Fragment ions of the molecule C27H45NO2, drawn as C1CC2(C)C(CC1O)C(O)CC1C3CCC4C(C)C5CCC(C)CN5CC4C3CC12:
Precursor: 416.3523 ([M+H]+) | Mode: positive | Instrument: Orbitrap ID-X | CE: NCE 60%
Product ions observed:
81.069 <2>
91.054 <6>
95.085 <2>
98.096 <30>
107.085 <7>
119.085 <52>
416.353 <100>
